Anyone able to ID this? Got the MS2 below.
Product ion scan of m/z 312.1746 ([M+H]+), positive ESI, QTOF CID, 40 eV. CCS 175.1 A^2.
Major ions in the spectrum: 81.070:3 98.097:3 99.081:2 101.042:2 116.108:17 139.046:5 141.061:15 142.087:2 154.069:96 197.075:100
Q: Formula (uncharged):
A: C15H25N3O2S
Q: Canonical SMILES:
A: CCc1nc(CCNC(=O)N2CCC(C)C2CO)sc1C
